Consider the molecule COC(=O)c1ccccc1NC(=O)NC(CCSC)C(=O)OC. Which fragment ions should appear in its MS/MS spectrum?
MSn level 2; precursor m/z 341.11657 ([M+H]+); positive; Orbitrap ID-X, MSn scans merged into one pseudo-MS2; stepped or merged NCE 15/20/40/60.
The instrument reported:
tall (> 30 %): m/z 120.04427; 152.07060; 65.03847; 92.04935
medium (5–30 %): m/z 164.07400
short (≤ 5 %): m/z 104.05274; 61.01056; 56.04942; 147.04726
